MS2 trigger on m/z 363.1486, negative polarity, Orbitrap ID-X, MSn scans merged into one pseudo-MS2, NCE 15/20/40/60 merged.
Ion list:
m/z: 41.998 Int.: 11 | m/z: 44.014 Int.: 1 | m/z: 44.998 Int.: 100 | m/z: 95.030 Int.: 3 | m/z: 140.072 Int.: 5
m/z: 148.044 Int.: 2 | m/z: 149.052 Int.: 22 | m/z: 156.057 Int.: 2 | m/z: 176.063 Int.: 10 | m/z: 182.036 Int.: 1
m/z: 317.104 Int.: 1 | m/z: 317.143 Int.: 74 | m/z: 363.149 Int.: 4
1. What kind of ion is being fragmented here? [M+HCOO]-
2. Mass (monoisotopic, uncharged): 318.1492
3. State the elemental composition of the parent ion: C17H20FN4O4-
4. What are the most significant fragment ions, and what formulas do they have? 317.143 C16H18FN4O2-, 176.063 C9H7FN3-, 140.072 C7H10NO2-, 95.030 C6H4F-, 41.998 CNO-
5. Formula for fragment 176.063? C9H7FN3-
6. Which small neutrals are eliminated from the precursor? CH2O2 (formic acid from the adduct) to 317.143
7. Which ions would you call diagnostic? 41.998 = cyanate
8. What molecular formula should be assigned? C16H19FN4O2
9. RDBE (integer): 9
10. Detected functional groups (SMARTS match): alcohol, urea, benzene ring, pyrazole, aryl fluoride
11. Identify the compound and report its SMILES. O=C(Nc1cnn(-c2ccccc2F)c1)NC1CCC(O)CC1
